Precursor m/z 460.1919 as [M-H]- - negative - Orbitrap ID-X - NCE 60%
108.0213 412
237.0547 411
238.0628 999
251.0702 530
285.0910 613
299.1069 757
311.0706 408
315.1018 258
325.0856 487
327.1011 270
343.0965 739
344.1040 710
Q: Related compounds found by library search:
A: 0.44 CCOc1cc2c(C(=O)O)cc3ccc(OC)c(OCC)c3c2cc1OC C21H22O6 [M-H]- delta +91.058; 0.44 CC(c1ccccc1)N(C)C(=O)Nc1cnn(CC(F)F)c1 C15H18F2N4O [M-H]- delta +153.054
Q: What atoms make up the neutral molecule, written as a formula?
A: C28H28FNO4
Q: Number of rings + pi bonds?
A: 15
Q: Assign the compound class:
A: Hydroxyflavonoids
Q: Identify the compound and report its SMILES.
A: c1c(O)ccc2c1C(C)=C(c1cccc(O)c1)C(c1ccc(OCCN3CC(CF)C3)cc1)O2
